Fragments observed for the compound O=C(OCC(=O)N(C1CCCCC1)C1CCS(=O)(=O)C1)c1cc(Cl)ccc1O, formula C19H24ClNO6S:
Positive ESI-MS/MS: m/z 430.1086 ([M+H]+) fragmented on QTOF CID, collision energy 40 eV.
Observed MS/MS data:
154.9899	100	C7H4ClO2+
136.0431	20	C4H10NO2S+
194.0487	15	C6H12NO4S+
126.9948	4	C6H4ClO+
218.1210	4	C10H20NO2S+
98.9998	3	C5H4Cl+
83.0855	2	C6H11+
CCS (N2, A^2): 196.7
